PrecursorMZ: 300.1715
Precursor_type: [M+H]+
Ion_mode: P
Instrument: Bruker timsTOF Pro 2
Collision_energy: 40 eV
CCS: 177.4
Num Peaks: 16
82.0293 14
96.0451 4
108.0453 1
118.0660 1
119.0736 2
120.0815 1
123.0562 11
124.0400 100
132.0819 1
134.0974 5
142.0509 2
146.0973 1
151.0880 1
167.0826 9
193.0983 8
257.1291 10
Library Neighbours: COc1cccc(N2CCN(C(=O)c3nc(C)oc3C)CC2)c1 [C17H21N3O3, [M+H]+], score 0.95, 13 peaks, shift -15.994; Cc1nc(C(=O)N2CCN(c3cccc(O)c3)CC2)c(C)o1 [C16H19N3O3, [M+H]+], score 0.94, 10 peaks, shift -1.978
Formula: C17H21N3O2
Fragments: 257.1291 C15H17N2O2+; 167.0826 C8H11N2O2+; 124.0400 C6H6NO2+; 123.0562 C6H7N2O+; 82.0293 C4H4NO+
Rdbe: 9
Smiles: Cc1cccc(N2CCN(C(=O)c3nc(C)oc3C)CC2)c1
